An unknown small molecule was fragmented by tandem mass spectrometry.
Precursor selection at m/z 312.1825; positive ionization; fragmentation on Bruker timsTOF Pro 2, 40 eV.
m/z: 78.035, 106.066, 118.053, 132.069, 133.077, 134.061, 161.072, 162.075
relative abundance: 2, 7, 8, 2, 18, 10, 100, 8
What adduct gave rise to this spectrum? [M+H]+. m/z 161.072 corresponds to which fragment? C9H9N2O+. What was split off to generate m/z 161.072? C8H13N3. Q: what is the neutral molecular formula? C17H21N5O. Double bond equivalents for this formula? 10. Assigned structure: O=C(c1ccc(NC2CC2)nc1)N1CCCC(c2ccn[nH]2)C1.
